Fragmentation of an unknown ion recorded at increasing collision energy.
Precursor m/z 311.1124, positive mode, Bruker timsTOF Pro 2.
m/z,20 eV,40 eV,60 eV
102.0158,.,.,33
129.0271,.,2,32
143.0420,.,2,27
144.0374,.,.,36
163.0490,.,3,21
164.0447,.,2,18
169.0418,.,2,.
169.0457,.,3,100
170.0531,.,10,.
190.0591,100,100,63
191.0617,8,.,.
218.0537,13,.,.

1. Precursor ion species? [M+H]+
2. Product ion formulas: 218.0537 C8H7F3N3O+; 190.0591 C7H7F3N3+; 164.0447 C5H5F3N3+
3. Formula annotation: C14H13F3N4O
4. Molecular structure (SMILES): CC(Nc1nccc(C(F)(F)F)n1)C(=O)Nc1ccccc1
